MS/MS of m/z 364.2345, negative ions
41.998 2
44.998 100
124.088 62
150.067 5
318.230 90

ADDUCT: [M+HCOO]-
FORMULA: C17H29N5O
FRAGMENTS: 318.230 C17H28N5O-, 150.067 C7H8N3O-, 124.088 C6H10N3-
SMILES: CCc1cc(CNC(=O)NC2CCN(C3CCCC3)CC2)[nH]n1
INSTRUMENT: Orbitrap ID-X
COLLISION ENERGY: NCE 20%
